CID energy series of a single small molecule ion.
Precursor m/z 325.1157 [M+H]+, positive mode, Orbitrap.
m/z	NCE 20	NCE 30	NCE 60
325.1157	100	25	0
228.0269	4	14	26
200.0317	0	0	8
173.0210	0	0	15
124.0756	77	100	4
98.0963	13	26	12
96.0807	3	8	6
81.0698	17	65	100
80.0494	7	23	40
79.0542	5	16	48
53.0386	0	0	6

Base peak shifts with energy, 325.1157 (C16H16F3N2O2+) first, then 81.0698 (C6H9+) at the top of the ramp.
FRAGMENTS	228.0269 C10H5F3NO2+, 124.0756 C7H10NO+, 98.0963 C6H12N+, 81.0698 C6H9+, 80.0494 C5H6N+, 79.0542 C6H7+
FORMULA	C16H15F3N2O2
SMILES	O=C(c1cc2ccc(OC(F)(F)F)cc2[nH]1)N1CC2CCC1C2
